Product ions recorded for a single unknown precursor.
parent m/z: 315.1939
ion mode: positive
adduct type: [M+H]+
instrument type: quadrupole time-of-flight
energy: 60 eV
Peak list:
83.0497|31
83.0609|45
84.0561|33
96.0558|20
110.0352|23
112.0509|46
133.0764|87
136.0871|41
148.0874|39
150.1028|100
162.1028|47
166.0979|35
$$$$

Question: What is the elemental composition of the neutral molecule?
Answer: C16H22N6O
Question: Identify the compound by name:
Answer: 2-cyclopropyl-6-methyl-N-{[(2S,3S)-2-(5-methyl-4H-1,2,4-triazol-3-yl)oxolan-3-yl]methyl}pyrimidin-4-amine
Question: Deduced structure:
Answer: Cc1cc(NCC2CCOC2c2nnc(C)[nH]2)nc(C2CC2)n1
